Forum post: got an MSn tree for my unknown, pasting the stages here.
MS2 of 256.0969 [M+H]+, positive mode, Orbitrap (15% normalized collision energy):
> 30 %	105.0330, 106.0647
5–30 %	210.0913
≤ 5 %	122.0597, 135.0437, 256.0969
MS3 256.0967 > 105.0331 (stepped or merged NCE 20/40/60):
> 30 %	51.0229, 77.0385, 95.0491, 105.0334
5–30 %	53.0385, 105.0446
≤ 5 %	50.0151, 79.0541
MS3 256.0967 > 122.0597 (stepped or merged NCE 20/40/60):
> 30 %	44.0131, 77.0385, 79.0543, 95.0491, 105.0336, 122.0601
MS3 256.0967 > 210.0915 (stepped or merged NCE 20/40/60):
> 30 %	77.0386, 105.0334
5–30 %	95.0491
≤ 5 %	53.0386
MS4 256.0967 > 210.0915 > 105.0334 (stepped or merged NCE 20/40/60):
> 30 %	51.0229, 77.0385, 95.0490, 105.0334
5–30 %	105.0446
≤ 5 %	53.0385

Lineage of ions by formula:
C15H14NO3+ -(C8H9NO2)-> C7H5O+
C15H14NO3+ -(C8H6O2)-> C7H8NO+
C15H14NO3+ -(CH2O2)-> C14H12NO+ -(C7H7N)-> C7H5O+
formula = C15H13NO3
name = (R)-2-Benzamido-2-phenylacetic acid
smiles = O=C(NC(C(=O)O)c1ccccc1)c1ccccc1
